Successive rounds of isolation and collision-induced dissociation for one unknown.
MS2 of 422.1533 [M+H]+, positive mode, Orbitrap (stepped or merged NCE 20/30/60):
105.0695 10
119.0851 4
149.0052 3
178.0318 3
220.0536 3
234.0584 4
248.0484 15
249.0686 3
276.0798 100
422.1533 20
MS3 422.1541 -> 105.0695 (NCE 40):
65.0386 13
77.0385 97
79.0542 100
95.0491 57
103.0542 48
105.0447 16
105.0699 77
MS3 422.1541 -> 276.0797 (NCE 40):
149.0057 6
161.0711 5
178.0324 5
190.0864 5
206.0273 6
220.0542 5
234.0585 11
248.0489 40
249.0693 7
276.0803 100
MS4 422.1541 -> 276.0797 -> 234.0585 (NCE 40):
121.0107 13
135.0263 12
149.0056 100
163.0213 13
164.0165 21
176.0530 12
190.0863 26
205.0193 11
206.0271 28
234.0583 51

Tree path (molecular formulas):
C23H24N3O3S+ -(C15H15N3O3S)-> C8H9+
C23H24N3O3S+ -(C10H10O)-> C13H14N3O2S+ -(CH2N2)-> C12H12NO2S+
Formula: C23H23N3O3S
Structure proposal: CCN1C(=O)COc2ccc(-c3csc(NC(=O)CCc4ccc(C)cc4)n3)cc21
